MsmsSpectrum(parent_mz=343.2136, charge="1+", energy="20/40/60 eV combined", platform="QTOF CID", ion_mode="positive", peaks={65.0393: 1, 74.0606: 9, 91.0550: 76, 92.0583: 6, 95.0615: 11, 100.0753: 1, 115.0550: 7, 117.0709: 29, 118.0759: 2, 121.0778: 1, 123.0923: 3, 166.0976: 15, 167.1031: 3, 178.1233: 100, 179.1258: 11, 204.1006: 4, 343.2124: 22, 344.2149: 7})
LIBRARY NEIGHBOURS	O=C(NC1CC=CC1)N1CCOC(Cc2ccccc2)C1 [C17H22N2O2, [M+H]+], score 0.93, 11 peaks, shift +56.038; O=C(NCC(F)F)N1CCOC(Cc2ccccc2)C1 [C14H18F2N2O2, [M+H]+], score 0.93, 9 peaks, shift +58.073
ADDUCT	[M+H]+
FORMULA	C19H26N4O2
SMILES	Cc1[nH]ncc1CCCNC(=O)N1CCOC(Cc2ccccc2)C1
